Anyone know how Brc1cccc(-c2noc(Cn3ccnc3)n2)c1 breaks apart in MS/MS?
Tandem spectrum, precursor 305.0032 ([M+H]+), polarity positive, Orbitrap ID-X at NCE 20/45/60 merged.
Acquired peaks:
mz: [305.003, 81.044, 208.971, 82.052, 182.955, 172.960, 54.034, 109.039, 94.041]
int: [1.00, 0.52, 0.35, 0.24, 0.14, 0.10, 0.07, 0.07, 0.03]
assignment: ["C12H10BrN4O+", "C4H5N2+", "C8H6BrN2+", "C4H6N2+", null, null, null, null, null]
